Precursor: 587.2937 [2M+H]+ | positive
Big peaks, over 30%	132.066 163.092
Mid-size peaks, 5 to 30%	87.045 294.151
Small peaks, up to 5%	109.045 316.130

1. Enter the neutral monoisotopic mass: 293.1427
2. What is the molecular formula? C16H20FNO3
3. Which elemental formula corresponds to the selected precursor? C32H41F2N2O6+
4. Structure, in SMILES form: O=C(NC1(c2ccc(F)cc2)CCCC1)C1COCCO1
5. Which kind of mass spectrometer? Bruker timsTOF Pro 2
6. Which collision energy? 40 eV
7. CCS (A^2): 233.0
